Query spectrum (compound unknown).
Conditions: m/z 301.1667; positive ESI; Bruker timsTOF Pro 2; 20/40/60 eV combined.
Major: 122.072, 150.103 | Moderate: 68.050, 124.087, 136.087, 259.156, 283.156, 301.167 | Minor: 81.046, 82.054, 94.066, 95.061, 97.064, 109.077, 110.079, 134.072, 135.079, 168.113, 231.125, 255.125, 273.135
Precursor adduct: [M+H]+. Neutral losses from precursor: C2H2O (ketene) to 259.156. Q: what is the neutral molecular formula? C16H20N4O2. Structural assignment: CC(=O)Nc1ccccc1OCc1nnc(C2CCC2)n1C.
